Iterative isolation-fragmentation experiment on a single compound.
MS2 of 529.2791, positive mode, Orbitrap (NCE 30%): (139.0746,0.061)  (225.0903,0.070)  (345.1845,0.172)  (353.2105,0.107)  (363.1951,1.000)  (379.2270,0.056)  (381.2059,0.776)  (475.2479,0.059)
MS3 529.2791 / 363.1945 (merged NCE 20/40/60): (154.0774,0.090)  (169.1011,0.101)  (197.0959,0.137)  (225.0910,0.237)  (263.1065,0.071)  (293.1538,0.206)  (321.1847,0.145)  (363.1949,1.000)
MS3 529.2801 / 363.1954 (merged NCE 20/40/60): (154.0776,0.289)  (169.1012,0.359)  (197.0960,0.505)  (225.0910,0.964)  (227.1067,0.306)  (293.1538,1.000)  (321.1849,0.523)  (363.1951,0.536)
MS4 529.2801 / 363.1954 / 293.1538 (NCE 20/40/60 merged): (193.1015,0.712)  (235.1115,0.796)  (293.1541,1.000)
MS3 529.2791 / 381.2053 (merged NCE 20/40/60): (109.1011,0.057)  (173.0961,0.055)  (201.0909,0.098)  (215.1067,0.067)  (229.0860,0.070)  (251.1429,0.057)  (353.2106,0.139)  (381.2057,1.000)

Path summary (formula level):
C30H41O8+, minus C6H14O5 gives C24H27O3+, minus C4H6O gives C20H21O2+
C30H41O8+, minus C6H12O4 gives C24H29O4+
Determine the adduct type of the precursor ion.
[M+H]+
Provide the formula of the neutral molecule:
C30H40O8
Connectivity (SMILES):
CC(CC(=O)CC(C)C1CC(=O)C2(C)C3=C(C(=O)C(O)C12C)C1(C)CCC(=O)C(C)(C)C1CC3=O)C(=O)O
Q: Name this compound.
Deacetyl ganoderic acid F
